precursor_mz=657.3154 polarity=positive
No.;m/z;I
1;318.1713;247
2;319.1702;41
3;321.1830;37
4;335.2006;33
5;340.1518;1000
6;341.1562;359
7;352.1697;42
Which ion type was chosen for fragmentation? [2M+Na]+
Composition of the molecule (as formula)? C18H23NO4
Calculated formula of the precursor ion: C36H46N2NaO8+
For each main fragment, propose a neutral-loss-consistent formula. 340.1518 C18H23NNaO4+
Instrument: Bruker timsTOF Pro 2
Energy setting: 20/40/60 eV combined
CCS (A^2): 227.8
